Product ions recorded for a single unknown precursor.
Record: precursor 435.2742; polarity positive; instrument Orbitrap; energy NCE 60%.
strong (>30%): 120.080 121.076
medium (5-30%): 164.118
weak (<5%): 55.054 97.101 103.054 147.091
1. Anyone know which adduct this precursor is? [M+H]+
2. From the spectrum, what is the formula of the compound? C26H34N4O2
3. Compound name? 2-CYCLOHEXYL-N-{1-OXO-3-PHENYL-1-[4-(PYRIDIN-2-YL)PIPERAZIN-1-YL]PROPAN-2-YL}ACETAMIDE
4. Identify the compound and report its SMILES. O=C(CC1CCCCC1)NC(Cc1ccccc1)C(=O)N1CCN(c2ccccn2)CC1
